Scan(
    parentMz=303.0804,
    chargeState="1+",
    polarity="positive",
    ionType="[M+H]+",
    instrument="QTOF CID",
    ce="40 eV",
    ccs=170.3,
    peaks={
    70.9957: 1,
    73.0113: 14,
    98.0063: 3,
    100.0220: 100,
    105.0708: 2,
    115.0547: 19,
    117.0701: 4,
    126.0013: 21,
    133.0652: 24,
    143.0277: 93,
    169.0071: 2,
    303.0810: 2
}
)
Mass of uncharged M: 302.0725. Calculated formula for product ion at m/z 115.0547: C9H7+. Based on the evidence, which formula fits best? C15H14N2O3S. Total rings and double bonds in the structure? 10. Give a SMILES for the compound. n1csc(C(=O)NC2CC(C(=O)O)c3ccccc32)c1C.
